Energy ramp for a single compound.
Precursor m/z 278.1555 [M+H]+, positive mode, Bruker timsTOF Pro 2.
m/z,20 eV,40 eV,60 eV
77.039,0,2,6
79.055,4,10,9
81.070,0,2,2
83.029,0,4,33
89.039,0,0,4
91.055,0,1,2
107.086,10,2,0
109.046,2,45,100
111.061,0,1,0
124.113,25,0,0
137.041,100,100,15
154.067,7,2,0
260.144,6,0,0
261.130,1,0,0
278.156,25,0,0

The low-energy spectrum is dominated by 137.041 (C8H6FO+), the high-energy spectrum by 109.046 (C7H6F+).
Fragments	137.041 C8H6FO+, 124.113 C8H14N+, 109.046 C7H6F+, 79.055 C6H7+
Formula	C16H20FNO2
Smiles	Cc1cc(F)ccc1C(=O)NC1C2CCC(C2)C1CO
